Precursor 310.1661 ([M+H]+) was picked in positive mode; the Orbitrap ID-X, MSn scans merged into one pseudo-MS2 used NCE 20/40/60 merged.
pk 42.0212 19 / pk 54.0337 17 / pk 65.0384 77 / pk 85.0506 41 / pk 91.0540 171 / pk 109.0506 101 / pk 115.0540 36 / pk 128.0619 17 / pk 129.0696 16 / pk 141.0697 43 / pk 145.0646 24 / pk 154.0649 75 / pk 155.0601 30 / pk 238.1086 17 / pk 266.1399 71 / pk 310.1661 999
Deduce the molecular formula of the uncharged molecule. C17H19N5O
What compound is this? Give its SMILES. Cc1nc2ncnn2c(N2CCOCC2)c1Cc1ccccc1
Compound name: 6-benzyl-5-methyl-7-(4-morpholinyl)[1,2,4]triazolo[1,5-a]pyrimidine
